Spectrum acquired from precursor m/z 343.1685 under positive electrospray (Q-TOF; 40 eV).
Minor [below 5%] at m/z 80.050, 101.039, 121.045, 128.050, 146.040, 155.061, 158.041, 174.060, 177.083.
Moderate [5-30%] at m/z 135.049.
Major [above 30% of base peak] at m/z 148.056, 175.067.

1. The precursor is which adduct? [M+H]+
2. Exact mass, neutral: 342.1604
3. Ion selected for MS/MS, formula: C17H20FN6O+
4. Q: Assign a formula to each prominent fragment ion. 175.067 C10H8FN2+, 174.060 C10H7FN2+
5. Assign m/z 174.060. C10H7FN2+
6. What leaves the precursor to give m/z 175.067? C7H12N4O
7. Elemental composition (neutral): C17H19FN6O
8. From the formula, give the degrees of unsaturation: 11
9. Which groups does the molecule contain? methoxy; tertiary amine; benzene ring; pyrrolidine; pyrazole; aryl fluoride
10. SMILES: COC1CN(Cc2ccnn2-c2ccc(F)cc2)CC1c1c[nH]nn1
11. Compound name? 4-[(3S,4S)-1-{[1-(4-fluorophenyl)-1H-pyrazol-5-yl]methyl}-4-methoxypyrrolidin-3-yl]-1H-1,2,3-triazole
